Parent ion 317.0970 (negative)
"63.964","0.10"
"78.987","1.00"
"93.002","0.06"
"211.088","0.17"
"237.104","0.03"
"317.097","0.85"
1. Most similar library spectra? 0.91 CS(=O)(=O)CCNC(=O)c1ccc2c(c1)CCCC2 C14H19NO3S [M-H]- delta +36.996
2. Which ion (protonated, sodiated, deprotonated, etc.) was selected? [M-H]-
3. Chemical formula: C16H18N2O3S
4. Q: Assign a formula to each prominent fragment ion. 211.088 C13H11N2O-, 93.002 C2H5O2S-, 78.987 CH3O2S-, 63.964 O2S-
5. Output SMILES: CS(=O)(=O)CCNC(=O)c1cc(C2CC2)nc2ccccc12
6. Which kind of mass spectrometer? Bruker timsTOF Pro 2
7. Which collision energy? 20 eV
8. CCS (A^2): 179.3
